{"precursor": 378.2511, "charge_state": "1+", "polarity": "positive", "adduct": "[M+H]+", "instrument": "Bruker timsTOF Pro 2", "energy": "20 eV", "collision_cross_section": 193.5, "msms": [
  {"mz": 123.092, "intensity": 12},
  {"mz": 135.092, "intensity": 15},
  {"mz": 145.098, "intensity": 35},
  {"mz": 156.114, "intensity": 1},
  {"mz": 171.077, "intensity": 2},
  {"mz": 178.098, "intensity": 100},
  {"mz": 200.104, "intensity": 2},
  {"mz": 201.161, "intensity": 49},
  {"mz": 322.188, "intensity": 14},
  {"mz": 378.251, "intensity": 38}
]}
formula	C19H31N5O3
smiles	CN(C)c1ncccc1CNC(=O)N1CCCC(NC(=O)OC(C)(C)C)C1
